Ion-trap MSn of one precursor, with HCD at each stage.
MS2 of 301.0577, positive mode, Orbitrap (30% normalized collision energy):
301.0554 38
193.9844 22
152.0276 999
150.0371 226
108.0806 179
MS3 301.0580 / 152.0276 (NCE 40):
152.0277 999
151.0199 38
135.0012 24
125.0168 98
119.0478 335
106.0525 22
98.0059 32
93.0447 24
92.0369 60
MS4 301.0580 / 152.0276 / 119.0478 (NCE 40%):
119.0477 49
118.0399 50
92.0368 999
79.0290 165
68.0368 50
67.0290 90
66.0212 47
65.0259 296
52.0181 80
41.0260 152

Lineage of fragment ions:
C14H13N4S2+, minus C8H7NS gives C6H6N3S+, minus HS gives C6H5N3+
- What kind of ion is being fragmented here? [M+H]+
- Formula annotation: C14H12N4S2
- Translate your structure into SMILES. Cc1ccc(NC(=S)Nc2ccc3nsnc3c2)cc1
